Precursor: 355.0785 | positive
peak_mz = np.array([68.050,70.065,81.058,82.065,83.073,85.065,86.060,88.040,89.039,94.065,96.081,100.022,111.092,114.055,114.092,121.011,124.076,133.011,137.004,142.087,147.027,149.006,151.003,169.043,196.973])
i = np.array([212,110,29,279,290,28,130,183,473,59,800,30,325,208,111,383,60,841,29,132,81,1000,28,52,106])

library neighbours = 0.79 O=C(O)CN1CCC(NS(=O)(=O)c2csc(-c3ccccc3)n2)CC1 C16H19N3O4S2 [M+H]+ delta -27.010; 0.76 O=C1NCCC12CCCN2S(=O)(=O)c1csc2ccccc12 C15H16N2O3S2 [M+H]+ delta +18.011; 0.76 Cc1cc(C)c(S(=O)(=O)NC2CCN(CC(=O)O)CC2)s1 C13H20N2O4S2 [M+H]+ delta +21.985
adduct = [M+H]+
candidate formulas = C15H15F5O2S (-0.2 ppm), C15H18N2O4S2 (+1.2 ppm), C8H21ClFN4O4PS (+5.2 ppm); 138 CHNOPSFCl formulas within 10 ppm
formula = C15H18N2O4S2
fragments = 133.011 C8H5S+; 114.055 C5H8NO2+; 111.092 C6H11N2+; 96.081 C6H10N+; 88.040 C3H6NO2+; 83.073 C5H9N+; 82.065 C5H8N+; 68.050 C4H6N+
rdbe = 8
smiles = C(=O)(O)CN1CCC(NS(=O)(=O)c2csc3ccccc23)CC1
name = 2-[4-(1-benzothiophene-3-sulfonamido)piperidin-1-yl]acetic acid
instrument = Bruker timsTOF Pro 2
collision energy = 60 eV
ccs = 179.0
